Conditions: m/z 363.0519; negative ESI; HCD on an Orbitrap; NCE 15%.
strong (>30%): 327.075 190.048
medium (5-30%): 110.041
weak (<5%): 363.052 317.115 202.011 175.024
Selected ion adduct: [M+Cl]-. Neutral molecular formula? C15H12F4N2O2. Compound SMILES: COc1ccc(C(F)(F)F)cc1NC(=O)Nc1ccccc1F.
